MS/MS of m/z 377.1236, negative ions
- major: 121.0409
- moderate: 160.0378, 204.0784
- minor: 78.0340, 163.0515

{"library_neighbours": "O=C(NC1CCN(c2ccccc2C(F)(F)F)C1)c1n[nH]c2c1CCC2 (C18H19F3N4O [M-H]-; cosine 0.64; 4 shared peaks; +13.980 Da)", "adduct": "[M-H]-", "formula": "C18H17F3N4O2", "rdbe": "11", "smiles": "c1(C(N)=O)ccc(C(=O)NC2CCN(c3ccccc3C(F)(F)F)C2)cn1", "instrument": "Bruker timsTOF Pro 2", "collision_energy": "40 eV", "ccs": "188.7"}
